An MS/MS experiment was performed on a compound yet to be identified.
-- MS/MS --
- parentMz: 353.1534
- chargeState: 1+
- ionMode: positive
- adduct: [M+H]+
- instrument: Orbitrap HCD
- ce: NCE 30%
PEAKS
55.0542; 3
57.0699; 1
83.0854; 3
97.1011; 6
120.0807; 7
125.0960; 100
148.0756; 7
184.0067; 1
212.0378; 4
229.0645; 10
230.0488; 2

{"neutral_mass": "352.1457", "precursor_ion": "C17H25N2O4S+", "fragments": "148.0756 C9H10NO+; 125.0960 C8H13O+; 120.0807 C8H10N+", "formula": "C17H24N2O4S", "rdbe": "7", "groups": "amide; sulfonamide; benzene ring", "smiles": "CN(C)C(=O)c1ccc(S(=O)(=O)NC(=O)C2C(C)(C)C2(C)C)cc1"}
